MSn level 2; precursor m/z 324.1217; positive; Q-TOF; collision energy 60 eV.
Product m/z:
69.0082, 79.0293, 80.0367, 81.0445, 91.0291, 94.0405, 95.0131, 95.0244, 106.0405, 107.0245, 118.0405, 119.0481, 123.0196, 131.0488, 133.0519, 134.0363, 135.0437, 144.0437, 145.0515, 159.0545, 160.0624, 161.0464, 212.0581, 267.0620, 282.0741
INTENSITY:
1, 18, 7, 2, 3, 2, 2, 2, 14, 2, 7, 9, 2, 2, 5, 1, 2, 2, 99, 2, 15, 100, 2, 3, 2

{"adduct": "[M+H]+", "neutral_mass": "323.1131", "candidate_formulas": "C13H18N5O3P (-0.9 ppm), C12H22NO7P (+3.2 ppm), C15H13N7O2 (+4.2 ppm), C11H18FN3O7 (+4.8 ppm); 50 CHNOPSFCl formulas within 10 ppm", "formula": "C15H13N7O2", "fragments": "161.0464 C7H5N4O+, 145.0515 C7H5N4+, 79.0293 C4H3N2+", "smiles": "CCCn1nc(-c2nc(-c3cnc4cnccn34)no2)ccc1=O", "name": "6-(3-{imidazo[1,2-a]pyrazin-3-yl}-1,2,4-oxadiazol-5-yl)-2-propyl-2,3-dihydropyridazin-3-one"}
